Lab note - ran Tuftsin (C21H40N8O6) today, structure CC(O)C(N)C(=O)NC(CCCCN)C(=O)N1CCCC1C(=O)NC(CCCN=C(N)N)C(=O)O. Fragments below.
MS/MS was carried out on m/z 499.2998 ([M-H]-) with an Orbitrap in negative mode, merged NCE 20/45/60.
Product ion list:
ABUNDANT [above 30% of base peak]: m/z 184.144 228.134 270.156 499.300
LESS ABUNDANT [5-30%]: m/z 73.040 131.082 144.114 173.104 181.134 184.108 226.166 413.251
